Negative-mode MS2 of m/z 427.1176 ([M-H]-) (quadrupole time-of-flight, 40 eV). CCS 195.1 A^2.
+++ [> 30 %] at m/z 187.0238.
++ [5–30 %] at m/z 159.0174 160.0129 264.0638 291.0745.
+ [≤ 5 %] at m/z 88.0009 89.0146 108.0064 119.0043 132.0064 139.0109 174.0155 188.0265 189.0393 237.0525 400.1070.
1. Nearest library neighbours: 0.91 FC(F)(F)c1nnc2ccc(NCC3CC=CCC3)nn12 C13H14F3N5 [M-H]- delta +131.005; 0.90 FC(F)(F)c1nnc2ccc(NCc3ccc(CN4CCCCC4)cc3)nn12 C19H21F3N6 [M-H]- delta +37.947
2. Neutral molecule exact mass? 428.1242
3. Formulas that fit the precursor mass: C11H19ClF2N10O4 (+0.3 ppm), C23H12N10 (+0.6 ppm), C17H19F3N6O2S (+1.5 ppm), C11H22ClFN10O3S (-4.9 ppm), C20H22F2O8 (-7.9 ppm); 253 CHNOPSFCl formulas within 10 ppm
4. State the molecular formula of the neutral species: C17H19F3N6O2S
5. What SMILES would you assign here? CCN(CC)S(=O)(=O)c1ccc(CNc2ccc3nnc(C(F)(F)F)n3n2)cc1
